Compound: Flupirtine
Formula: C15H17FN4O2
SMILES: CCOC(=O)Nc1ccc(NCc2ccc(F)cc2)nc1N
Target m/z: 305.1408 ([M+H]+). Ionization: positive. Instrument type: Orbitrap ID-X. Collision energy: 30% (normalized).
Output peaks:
m/z	intensidad	asignación
196.096	1.00	C8H12N4O2+
109.045	0.93	C7H6F+
150.054	0.44	C6H6N4O+
124.074	0.11	C5H8N4+
123.067	0.03	C5H7N4+
